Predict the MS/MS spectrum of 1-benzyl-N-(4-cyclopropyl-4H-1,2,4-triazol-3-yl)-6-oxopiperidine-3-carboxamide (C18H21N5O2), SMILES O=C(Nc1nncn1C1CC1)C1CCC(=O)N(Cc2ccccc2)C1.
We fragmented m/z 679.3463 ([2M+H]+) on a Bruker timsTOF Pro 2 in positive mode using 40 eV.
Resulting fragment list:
mz 221.1042 intens 11 (C10H13N4O2+)
mz 233.1041 intens 2 (C11H13N4O2+)
mz 340.1772 intens 100 (C18H22N5O2+)
